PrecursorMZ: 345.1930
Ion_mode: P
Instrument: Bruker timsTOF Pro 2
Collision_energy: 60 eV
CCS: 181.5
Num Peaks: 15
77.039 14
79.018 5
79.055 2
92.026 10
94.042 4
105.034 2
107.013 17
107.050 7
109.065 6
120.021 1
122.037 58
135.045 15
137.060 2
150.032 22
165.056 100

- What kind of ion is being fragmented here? [M+H]+
- Top-ranked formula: C18H24N4O3
- Does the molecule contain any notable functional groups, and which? amide, methoxy, benzene ring, piperidine
- Canonical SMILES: CCn1cnnc1C1CCN(C(=O)c2ccc(OC)cc2OC)CC1
